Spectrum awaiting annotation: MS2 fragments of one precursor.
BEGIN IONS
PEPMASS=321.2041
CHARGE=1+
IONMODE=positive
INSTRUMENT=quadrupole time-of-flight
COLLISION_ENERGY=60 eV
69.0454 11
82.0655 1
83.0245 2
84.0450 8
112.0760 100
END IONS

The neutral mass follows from [M+H]+ as 321.2041 - 1.0073 = 320.1968 Da.
22 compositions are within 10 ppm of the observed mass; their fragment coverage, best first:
C12H25FN6O3 -1.2 ppm, 100%
C15H24N6O2 +2.3 ppm, 100%
C10H25ClN10 +5.0 ppm, 100%
C10H22F2N10 -9.0 ppm, 100%
C13H23F3N6 +10.0 ppm, 100%
The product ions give C15H24N6O2 and C10H25ClN10 the same support; formula: C15H24N6O2 (+2.3 ppm, RDBE 7).
Breaking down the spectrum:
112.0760 C6H10NO+, loss of C9H15N5O
84.0450 C4H6NO+, loss of C11H19N5O
69.0454 C3H5N2+, loss of C12H20N4O2
Fragment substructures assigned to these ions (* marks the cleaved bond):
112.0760 *CN1CCOC(C)C1*
The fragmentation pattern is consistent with Cc1noc(C2C(C)OCCN2Cc2ncnn2CC(C)C)n1, formula C15H24N6O2.
